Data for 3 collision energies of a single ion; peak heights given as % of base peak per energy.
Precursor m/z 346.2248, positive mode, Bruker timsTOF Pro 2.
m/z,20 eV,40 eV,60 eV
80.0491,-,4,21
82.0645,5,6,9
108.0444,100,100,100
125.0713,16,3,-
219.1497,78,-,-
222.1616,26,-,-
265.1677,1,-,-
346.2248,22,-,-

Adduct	[M+H]+
Fragments	222.1616 C12H20N3O+; 219.1497 C13H19N2O+; 125.0713 C6H9N2O+; 108.0444 C6H6NO+; 80.0491 C5H6N+
Formula	C18H27N5O2
Smiles	CN(C)Cc1nc(C2(NC(=O)c3cccn3C)CCCCCC2)no1
